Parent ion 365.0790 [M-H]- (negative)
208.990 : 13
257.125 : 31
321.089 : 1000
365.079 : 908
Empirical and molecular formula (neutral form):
C14H17F3N2O4S
Formula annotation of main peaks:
321.089 C13H16F3N2O2S-
What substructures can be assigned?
carboxylic acid, tertiary amine, sulfonamide, benzene ring, piperazine, trifluoromethyl
Propose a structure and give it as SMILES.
FC(F)(F)c1ccc(S(=O)(=O)N2CCN(C(C)C(=O)O)CC2)cc1
Structure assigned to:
2-{4-[4-(trifluoromethyl)benzenesulfonyl]piperazin-1-yl}propanoic acid
Which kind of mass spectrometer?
Bruker timsTOF Pro 2
CE:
20 eV
CCS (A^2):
184.4
